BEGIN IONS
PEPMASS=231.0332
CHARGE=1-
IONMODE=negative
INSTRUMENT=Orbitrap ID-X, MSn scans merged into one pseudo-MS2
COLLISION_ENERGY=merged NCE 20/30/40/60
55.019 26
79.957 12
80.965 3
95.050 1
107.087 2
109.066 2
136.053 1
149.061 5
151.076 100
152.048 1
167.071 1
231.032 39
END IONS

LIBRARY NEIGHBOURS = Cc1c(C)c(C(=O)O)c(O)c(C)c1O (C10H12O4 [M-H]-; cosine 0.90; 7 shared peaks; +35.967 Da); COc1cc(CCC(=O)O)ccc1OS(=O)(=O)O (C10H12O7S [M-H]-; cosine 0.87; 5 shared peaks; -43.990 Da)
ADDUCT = [M-H]-
NEUTRAL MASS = 232.0405
CANDIDATE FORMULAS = C9H12O5S (-0.3 ppm), C5H8F4N4S (-0.4 ppm), C8H10FN2O3P (-3.6 ppm); 11 CHNOPSFCl formulas within 5 ppm
FORMULA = C9H12O5S
NEUTRAL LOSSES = O3S (sulfur trioxide) to 151.076
GROUPS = phenol, sulfate ester, benzene ring
SMILES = S(=O)(=O)(O)Oc1cc(C)c(C)c(O)c1C
